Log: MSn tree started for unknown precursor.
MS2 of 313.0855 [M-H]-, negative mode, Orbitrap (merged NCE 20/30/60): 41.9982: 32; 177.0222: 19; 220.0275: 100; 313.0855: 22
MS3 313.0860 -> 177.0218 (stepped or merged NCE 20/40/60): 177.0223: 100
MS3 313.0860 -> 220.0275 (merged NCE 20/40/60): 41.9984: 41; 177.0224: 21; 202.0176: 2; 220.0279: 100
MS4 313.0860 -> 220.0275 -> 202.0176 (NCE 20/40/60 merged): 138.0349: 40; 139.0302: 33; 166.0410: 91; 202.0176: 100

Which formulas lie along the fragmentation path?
C16H14ClN4O- -(C7H8N2O)-> C9H6ClN2-
C16H14ClN4O- -(C6H7N)-> C10H7ClN3O- -(H2O)-> C10H5ClN3-
1. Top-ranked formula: C16H15ClN4O
2. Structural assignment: C(=O)(NC(C)c1ccc[nH]1)c1cn[nH]c1-c1cccc(Cl)c1
